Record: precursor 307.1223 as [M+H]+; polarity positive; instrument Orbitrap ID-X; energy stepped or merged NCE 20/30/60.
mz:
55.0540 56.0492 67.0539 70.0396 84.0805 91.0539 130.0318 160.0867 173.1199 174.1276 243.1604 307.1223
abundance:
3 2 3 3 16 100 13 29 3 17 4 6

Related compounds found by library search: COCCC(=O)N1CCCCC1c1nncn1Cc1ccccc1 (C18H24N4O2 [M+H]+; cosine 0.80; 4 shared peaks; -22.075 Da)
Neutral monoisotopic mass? 306.1150
Chemical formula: C14H18N4O2S
What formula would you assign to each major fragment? 130.0318 C5H8NOS+, 91.0539 C7H7+, 84.0805 C5H10N+, 70.0396 C2H4N3+
Which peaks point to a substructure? 91.0539 = benzyl/tropylium; 84.0805 = tetrahydropyridinium (piperidine type)
Which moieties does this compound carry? sulfonamide, benzene ring, piperidine
Give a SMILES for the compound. O=S(=O)(Cc1ccccc1)N1CCC(n2ccnn2)CC1
